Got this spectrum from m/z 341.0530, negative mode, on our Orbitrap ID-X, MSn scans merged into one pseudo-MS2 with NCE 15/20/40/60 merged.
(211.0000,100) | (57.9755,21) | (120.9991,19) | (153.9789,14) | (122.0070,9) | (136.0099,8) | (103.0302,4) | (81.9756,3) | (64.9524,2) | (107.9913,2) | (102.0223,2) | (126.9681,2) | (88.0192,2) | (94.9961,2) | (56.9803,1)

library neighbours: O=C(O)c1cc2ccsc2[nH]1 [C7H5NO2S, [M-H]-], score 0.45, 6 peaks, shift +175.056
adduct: [M-H]-
candidate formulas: C12H20Cl2F4S (+1.1 ppm), C16H14N4OS2 (-1.8 ppm), C14H5F3N8 (+3.9 ppm); 61 CHNOPSFCl formulas within 5 ppm
formula: C16H14N4OS2
smiles: Cc1cc2c(=O)n(C)c(SCc3nc4ccccc4[nH]3)nc2s1
